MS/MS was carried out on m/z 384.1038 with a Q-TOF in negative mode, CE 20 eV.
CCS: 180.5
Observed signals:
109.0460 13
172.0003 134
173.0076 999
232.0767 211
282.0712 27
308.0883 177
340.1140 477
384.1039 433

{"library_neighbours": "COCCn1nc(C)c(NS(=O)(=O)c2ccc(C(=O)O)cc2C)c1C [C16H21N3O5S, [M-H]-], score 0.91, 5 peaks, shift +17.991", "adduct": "[M-H]-", "candidate_formulas": "C16H20FN3O5S (+0.8 ppm), C17H13F2N7O2 (+3.1 ppm), C12H20FN3O10 (-5.7 ppm), C21H20ClNO4 (+7.8 ppm); 139 CHNOPSFCl formulas within 10 ppm", "formula": "C16H20FN3O5S", "smiles": "COCCn1nc(C)c(NS(=O)(=O)c2cc(F)c(C)c(C(=O)O)c2)c1C"}
